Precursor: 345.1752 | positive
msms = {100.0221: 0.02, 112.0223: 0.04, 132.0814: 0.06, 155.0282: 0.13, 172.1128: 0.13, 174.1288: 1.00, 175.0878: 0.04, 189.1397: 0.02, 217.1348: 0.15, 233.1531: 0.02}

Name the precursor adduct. [M+H]+. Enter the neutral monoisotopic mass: 344.1671. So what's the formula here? C18H24N4OS. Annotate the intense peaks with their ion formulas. 217.1348 C13H17N2O+, 175.0878 C10H11N2O+, 174.1288 C12H16N+, 172.1128 C12H14N+, 155.0282 C6H7N2OS+, 132.0814 C9H10N+, 112.0223 C5H6NS+. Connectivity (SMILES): Cc1ncsc1CNC(=O)NC(C)c1cccc(N2CCCC2)c1. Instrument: Bruker timsTOF Pro 2. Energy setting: 40 eV. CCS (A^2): 173.4.
